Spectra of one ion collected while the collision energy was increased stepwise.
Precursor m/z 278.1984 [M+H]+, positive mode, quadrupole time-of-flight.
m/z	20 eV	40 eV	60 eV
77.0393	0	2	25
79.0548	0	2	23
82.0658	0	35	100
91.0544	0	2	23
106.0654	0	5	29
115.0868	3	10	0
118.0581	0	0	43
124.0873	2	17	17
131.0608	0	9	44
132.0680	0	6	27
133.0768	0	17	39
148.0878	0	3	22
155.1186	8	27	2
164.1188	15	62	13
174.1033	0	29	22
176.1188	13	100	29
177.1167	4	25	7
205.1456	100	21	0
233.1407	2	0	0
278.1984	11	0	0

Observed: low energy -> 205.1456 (C11H17N4+) base peak; high energy -> 82.0658 (C5H8N+) base peak.
1. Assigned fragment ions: 205.1456 C11H17N4+, 176.1188 C10H14N3+, 174.1033 C10H12N3+, 164.1188 C9H14N3+, 155.1186 C8H15N2O+, 148.0878 C8H10N3+, 133.0768 C8H9N2+, 132.0680 C8H8N2+
2. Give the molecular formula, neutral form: C14H23N5O
3. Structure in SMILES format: CCNC(=O)CN1CCCC1c1ccc(N(C)C)nn1
